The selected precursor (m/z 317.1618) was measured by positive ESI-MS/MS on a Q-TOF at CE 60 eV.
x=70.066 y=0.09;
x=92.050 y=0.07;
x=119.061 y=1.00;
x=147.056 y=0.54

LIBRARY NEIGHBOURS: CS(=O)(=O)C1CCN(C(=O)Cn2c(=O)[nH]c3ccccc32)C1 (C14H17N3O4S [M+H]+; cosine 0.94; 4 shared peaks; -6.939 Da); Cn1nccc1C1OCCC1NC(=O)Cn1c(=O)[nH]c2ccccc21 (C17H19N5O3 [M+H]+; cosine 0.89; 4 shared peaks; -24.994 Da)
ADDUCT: [M+H]+
CANDIDATE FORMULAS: C9H26ClN6O2P (+0.6 ppm), C15H28Cl2F2 (+2.9 ppm), C16H20N4O3 (+3.1 ppm), C13H24N4O3S (-7.6 ppm); 35 CHNOPSFCl formulas within 10 ppm
FORMULA: C16H20N4O3
DIAGNOSTIC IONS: 70.066 = pyrrolinium (proline/pyrrolidine immonium)
GROUPS: amide, benzene ring, pyrrolidine, imidazole
SMILES: N1(C(=O)Cn2c(=O)[nH]c3ccccc32)CCCC1C(=O)N(C)C
